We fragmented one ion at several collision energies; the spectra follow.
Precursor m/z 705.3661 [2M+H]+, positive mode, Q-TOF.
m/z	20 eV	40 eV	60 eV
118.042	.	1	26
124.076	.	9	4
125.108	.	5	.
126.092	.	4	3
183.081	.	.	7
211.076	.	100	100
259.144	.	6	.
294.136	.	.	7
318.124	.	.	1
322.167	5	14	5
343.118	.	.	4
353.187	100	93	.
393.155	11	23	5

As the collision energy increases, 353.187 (C21H25N2O3+) gives way to 211.076 (C14H11O2+) as the dominant ion.
{"formula": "C21H24N2O3", "smiles": "CC(=O)N1CCC(NC(=O)c2ccc(COc3ccccc3)cc2)CC1"}
